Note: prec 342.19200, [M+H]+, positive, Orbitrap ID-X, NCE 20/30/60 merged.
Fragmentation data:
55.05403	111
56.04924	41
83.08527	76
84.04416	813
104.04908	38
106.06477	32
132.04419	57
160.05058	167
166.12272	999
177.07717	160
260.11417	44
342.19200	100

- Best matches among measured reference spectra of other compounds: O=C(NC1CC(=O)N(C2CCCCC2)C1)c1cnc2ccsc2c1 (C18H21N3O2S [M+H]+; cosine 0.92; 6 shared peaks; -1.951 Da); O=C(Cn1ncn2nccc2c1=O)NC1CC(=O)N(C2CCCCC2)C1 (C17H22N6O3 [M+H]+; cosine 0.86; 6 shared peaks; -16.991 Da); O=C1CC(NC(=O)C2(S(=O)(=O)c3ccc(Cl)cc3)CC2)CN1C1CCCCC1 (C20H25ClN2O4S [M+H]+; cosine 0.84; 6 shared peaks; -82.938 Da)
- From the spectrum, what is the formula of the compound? C18H23N5O2
- Exercise: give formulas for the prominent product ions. 260.11417 C12H14N5O2+; 177.07717 C8H9N4O+; 166.12272 C10H16NO+; 160.05058 C8H6N3O+; 84.04416 C4H6NO+; 83.08527 C6H11+; 56.04924 C3H6N+; 55.05403 C4H7+
- Note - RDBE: 10
- Report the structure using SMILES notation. n1(C)nnc2cc(C(=O)NC3CC(=O)N(C4CCCCC4)C3)ccc21
- Name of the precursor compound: N-(1-cyclohexyl-5-oxopyrrolidin-3-yl)-1-methyl-1H-1,2,3-benzotriazole-5-carboxamide
